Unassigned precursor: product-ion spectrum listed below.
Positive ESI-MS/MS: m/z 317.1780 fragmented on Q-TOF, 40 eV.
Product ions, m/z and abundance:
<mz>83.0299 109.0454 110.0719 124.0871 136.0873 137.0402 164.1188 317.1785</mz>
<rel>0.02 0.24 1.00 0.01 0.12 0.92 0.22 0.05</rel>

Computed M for [M+H]+: 317.1780 - 1.0073 = 316.1707
Formula: C17H21FN4O, +2.5 ppm, RDBE 9 (one of 25 candidates at 10 ppm).
Peak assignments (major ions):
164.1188 C9H14N3+, loss of C8H8FNO
137.0402 C8H6FO+, loss of C9H16N4
136.0873 C7H10N3+, loss of C10H12FNO
109.0454 C7H6F+, loss of C10H16N4O; fluorobenzyl
Proposed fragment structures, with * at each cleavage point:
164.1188 *C1CCN(c2nccn2C)CC1
137.0402 *C(=O)c1cccc(F)c1C
109.0454 *c1cccc(F)c1C
Record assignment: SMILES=Cc1c(F)cccc1C(=O)NC1CCN(c2nccn2C)CC1; formula=C17H21FN4O
